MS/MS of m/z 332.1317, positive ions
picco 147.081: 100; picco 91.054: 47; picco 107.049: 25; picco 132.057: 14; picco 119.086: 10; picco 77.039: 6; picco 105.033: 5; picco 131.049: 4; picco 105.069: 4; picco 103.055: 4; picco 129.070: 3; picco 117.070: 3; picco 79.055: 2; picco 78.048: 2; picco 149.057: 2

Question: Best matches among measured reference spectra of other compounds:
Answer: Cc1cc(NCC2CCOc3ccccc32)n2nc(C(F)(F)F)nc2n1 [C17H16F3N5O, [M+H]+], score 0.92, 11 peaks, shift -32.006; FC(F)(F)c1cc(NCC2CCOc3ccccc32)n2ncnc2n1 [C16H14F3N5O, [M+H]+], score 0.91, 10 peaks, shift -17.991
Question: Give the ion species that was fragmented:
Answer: [M+H]+
Question: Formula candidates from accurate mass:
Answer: C18H21NO3S (+0.6 ppm), C16H23F2NS2 (+1.3 ppm), C18H19ClFN3 (-2.2 ppm), C11H15F6N5 (+3.8 ppm), C13H21F4NO2S (+4.6 ppm); 54 CHNOPSFCl formulas within 10 ppm
Question: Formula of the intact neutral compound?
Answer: C18H21NO3S
Question: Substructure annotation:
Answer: sulfonamide, benzene ring
Question: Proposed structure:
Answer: Cc1ccc(S(=O)(=O)NCC2CCOc3ccccc32)cc1C
Question: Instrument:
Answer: Bruker timsTOF Pro 2
Question: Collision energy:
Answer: stepped 20/40/60 eV
Question: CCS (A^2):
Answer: 186.2
